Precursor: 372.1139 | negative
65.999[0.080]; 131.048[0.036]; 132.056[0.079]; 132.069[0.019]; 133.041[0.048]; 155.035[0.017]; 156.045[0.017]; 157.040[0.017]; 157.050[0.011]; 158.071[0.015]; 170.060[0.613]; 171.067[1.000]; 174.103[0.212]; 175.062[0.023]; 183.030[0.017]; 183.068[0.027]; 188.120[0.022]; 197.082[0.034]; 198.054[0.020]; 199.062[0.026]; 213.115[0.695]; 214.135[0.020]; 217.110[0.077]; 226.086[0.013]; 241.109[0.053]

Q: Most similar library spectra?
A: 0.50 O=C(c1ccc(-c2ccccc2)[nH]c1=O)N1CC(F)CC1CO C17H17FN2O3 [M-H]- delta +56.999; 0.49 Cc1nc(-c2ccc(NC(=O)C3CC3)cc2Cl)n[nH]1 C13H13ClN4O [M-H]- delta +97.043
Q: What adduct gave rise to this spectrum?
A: [M-H]-
Q: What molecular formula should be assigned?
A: C17H19N5O3S
Q: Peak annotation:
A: 213.115 C12H13N4-; 174.103 C10H12N3-; 171.067 C9H7N4-
Q: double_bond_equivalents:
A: 11
Q: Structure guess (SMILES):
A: Cc1cc(C(=O)NCCc2nc(C(=O)O)cs2)c2cnn(C(C)C)c2n1
Q: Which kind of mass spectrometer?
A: Bruker timsTOF Pro 2
Q: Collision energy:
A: 60 eV
Q: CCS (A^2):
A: 195.1
